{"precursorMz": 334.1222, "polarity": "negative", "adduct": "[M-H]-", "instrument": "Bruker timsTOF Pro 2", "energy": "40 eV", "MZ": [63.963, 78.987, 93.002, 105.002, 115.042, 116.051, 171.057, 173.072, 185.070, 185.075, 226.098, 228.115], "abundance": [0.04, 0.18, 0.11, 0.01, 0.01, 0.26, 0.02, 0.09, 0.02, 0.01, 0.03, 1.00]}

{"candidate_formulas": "C9H15F6N7 (+0.5 ppm), C11H21F4N3O2S (+1.2 ppm), C16H21N3O3S (-2.6 ppm); 57 CHNOPSFCl formulas within 10 ppm", "formula": "C16H21N3O3S", "fragments": "228.115 C13H14N3O-, 173.072 C10H9N2O-, 116.051 C8H6N-, 93.002 C2H5O2S-, 78.987 CH3O2S-, 63.963 O2S-", "rdbe": "8", "smiles": "CS(=O)(=O)CCN1CCN(C(=O)c2cc3ccccc3[nH]2)CC1"}
